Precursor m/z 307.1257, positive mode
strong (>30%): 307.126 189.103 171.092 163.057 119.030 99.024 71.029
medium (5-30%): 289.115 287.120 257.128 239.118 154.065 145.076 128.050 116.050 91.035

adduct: [M+H]+
candidate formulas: C7H18F3N6O2P (+1.1 ppm), C16H16F2N2O2 (+1.4 ppm), C12H23N2O3PS (+5.6 ppm), C10H19ClN6O3 (-7.5 ppm), C18H23ClS (-8.1 ppm); 39 CHNOPSFCl formulas within 10 ppm
formula: C16H16F2N2O2
fragments: 287.120 C16H16FN2O2+; 189.103 C11H13N2O+; 171.092 C11H11N2+; 163.057 C7H9F2O2+; 119.030 C5H5F2O+; 116.050 C8H6N+; 99.024 C5H4FO+; 71.029 C4H4F+
smiles: C1(F)(F)C(C)C1C(=O)N1CCOC(c2cccc(C#N)c2)C1
instrument: Bruker timsTOF Pro 2
collision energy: 20/40/60 eV combined
ccs: 171.1
